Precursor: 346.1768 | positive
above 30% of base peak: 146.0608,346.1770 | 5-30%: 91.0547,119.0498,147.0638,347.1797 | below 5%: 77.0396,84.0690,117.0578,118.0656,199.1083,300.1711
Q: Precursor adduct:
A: [M+H]+
Q: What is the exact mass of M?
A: 345.1689
Q: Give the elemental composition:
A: C18H23N3O4
Q: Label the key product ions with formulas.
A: 146.0608 C9H8NO+; 119.0498 C8H7O+; 91.0547 C7H7+
Q: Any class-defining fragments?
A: 91.0547 = benzyl/tropylium; 77.0396 = phenyl
Q: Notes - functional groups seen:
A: carboxylic acid, methoxy, tertiary amine, nitrile, benzene ring, piperazine
Q: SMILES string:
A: COc1ccc(CN2CCN(C3(C(=O)O)CCOC3)CC2)cc1C#N
Q: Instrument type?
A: Bruker timsTOF Pro 2
Q: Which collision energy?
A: stepped 20/40/60 eV
Q: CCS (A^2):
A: 186.8
